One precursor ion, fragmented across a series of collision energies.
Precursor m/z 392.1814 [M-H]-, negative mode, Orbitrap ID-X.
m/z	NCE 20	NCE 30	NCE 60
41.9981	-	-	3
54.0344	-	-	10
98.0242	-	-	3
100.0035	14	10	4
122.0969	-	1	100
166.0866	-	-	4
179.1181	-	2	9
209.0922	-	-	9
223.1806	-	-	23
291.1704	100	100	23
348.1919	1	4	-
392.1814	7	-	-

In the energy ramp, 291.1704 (C16H23N2O3-) starts as the base peak and 122.0969 (C8H12N-) ends as it.
FRAGMENTS: 291.1704 C16H23N2O3-, 223.1806 C13H23N2O-, 122.0969 C8H12N-, 100.0035 C3H2NO3-, 54.0344 C3H4N-
FORMULA: C19H27N3O6
CLASS: Carboxylic acids and derivatives / Amino acids, peptides, and analogues
SMILES: O=C(O)CNC(=O)C1C(=O)N(C2CCCCC2)C(=O)N(C2CCCCC2)C1=O
NAME: Daprodustat
